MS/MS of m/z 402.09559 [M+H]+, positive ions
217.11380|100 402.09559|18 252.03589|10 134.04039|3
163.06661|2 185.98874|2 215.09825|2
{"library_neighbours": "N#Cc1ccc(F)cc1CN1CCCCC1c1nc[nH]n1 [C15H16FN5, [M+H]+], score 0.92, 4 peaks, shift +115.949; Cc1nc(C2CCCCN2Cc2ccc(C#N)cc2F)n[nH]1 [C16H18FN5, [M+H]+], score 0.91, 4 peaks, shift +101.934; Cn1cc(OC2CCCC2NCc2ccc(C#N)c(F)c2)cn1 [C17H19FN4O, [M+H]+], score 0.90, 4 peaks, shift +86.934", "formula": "C19H17ClFN5S", "class": "Organoheterocyclic compounds > Piperidines > Benzylpiperidines", "groups": "tertiary amine; nitrile; benzene ring; piperidine; thiophene; pyrimidine; aryl fluoride", "smiles": "N#Cc1cc(CN2CCC(Nc3ncnc4sc(Cl)cc34)CC2)ccc1F", "instrument": "Orbitrap ID-X", "collision_energy": "NCE 20%"}
